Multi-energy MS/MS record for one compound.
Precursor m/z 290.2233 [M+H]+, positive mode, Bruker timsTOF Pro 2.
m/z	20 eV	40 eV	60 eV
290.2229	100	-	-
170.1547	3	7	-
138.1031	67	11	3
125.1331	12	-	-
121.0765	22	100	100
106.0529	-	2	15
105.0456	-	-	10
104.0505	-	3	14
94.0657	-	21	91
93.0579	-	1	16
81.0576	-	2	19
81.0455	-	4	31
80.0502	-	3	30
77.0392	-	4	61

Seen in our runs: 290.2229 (C17H28N3O+) tops the low-energy scan, 121.0765 (C7H9N2+) tops the high-energy scan.
fragments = 138.1031 C7H12N3+; 125.1331 C9H17+; 121.0765 C7H9N2+; 106.0529 C6H6N2+; 104.0505 C7H6N+; 94.0657 C6H8N+; 93.0579 C6H7N+; 81.0576 C5H7N+
formula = C17H27N3O
smiles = CC(C)C1CCC(C(=O)NC2CCc3[nH]ncc3C2)CC1
name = (1r,4r)-4-(propan-2-yl)-N-(4,5,6,7-tetrahydro-1H-indazol-5-yl)cyclohexane-1-carboxamide
